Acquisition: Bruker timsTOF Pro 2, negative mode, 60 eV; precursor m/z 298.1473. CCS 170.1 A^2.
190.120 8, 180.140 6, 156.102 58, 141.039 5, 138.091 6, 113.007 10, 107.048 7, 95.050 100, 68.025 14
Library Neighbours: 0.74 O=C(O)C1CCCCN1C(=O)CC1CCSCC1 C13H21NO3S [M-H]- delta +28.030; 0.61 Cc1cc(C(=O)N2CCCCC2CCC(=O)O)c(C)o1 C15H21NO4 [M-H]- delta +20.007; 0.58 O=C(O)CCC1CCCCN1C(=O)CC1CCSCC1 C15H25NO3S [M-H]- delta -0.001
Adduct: [M-H]-
Formula: C15H25NO3S
Fragments: 190.120 C12H16NO-, 156.102 C8H14NO2-, 113.007 C5H5OS-, 95.050 C6H7O-, 68.025 C4H4O-
Groups: carboxylic acid, amide, thioether, piperidine
Smiles: OC(=O)CCC1CCCN(C(=O)CC2CCSCC2)C1
